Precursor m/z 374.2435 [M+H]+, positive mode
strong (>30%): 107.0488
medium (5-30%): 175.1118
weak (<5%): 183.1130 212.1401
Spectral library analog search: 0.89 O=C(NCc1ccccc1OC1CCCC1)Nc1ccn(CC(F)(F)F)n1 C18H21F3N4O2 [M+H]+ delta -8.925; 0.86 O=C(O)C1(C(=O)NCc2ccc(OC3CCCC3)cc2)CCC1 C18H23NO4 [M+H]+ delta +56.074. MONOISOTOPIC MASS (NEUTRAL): 373.2365. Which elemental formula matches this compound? C21H31N3O3. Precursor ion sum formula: C21H32N3O3+. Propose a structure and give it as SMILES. C1CCC(Oc2ccc(CNC(=O)N3CCC(N4CCOCC4)C3)cc2)C1. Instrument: Orbitrap ID-X. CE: NCE 30.
